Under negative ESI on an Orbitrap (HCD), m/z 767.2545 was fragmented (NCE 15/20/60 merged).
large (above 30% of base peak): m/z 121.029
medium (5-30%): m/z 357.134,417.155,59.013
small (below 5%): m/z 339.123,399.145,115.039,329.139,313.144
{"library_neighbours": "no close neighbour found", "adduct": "[M+HCOO]-", "formula": "C38H42O14", "fragments": "121.029 C7H5O2-; 59.013 C2H3O2-", "diagnostic_ions": "59.013 = acetate or sugar cross-ring ion", "class": "Organic acids and derivatives > Carboxylic acids and derivatives", "np_class": "Terpenoids; Diterpenoids", "smiles": "C=C1C(OC(=O)c2ccccc2)C(O)C(=O)C(C)(C)C2OC2C(C)C(=O)C2(OC(C)=O)C(C1OC(=O)c1ccccc1)C(OC(C)=O)C(C)(O)C2O", "name": "Kansuinine B", "main_family": "Euphorbiaceae"}
